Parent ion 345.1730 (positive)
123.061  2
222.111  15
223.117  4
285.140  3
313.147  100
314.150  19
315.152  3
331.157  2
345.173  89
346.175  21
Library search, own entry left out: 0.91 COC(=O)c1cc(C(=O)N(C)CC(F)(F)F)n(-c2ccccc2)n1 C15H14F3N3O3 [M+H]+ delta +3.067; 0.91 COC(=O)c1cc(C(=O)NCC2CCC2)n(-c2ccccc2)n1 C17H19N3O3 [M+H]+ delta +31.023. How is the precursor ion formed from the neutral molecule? [M+H]+. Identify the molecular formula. C18H21FN4O2. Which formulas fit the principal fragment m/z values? 313.147 C17H18FN4O+; 222.111 C10H14N4O2+. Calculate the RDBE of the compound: 10. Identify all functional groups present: ester; methoxy; tertiary amine; benzene ring; piperazine; aryl fluoride. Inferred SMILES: COC(=O)c1ccc(N2CCN(C(C)c3cccc(F)c3)CC2)nn1. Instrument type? Bruker timsTOF Pro 2. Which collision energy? 20 eV. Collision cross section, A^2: 187.6.
